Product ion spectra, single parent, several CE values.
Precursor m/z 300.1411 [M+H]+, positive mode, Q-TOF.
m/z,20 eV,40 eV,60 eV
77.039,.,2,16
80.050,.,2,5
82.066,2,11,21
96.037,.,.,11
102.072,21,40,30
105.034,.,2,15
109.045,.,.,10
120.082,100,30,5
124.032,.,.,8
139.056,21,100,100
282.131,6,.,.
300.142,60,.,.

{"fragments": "120.082 C5H11FNO+, 105.034 C7H5O+, 102.072 C5H9FN+, 96.037 C6H5F+, 82.066 C5H8N+, 77.039 C6H5+", "formula": "C15H19F2NO3", "smiles": "COc1ccc(CCC(=O)N2CC(F)CC2CO)cc1F"}
